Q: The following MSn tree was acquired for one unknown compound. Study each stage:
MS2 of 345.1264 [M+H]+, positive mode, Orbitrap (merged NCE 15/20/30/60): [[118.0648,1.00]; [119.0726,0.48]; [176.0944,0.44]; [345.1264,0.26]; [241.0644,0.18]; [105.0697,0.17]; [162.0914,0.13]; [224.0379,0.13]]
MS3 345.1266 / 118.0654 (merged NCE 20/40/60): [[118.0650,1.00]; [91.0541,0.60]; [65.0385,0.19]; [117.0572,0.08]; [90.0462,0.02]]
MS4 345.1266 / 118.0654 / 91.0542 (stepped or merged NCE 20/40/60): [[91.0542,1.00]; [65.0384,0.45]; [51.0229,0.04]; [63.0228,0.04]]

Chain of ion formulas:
C18H21N2O3S+, minus C10H13NO3S gives C8H8N+, minus CHN gives C7H7+
Formula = C18H20N2O3S
Name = 1-acetyl-N-(1-phenylethyl)-5-indolinesulfonamide
Smiles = CC(=O)N1CCc2cc(S(=O)(=O)NC(C)c3ccccc3)ccc21
